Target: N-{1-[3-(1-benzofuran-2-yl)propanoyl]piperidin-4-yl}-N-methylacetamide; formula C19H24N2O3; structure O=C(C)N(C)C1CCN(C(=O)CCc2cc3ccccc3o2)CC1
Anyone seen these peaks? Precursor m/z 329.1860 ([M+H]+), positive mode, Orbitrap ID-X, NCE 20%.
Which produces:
# ProductMz	RelativeIntensity
329.1864	73
287.1760	17
256.1335	14
214.0864	5
157.1336	100
139.1230	3
131.0494	3
84.0807	50
